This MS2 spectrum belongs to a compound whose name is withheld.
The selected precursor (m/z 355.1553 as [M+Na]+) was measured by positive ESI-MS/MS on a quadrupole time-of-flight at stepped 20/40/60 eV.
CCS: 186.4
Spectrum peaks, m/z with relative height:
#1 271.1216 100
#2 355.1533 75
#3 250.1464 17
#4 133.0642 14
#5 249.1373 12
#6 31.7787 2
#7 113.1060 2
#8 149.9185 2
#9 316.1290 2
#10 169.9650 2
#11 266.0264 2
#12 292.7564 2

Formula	C17H21FN4O2
Smiles	Cc1noc(C2CN(C(=O)c3cc(C)c(F)c(C)c3)CCN2C)n1
Name	4-(4-fluoro-3,5-dimethylbenzoyl)-1-methyl-2-(3-methyl-1,2,4-oxadiazol-5-yl)piperazine
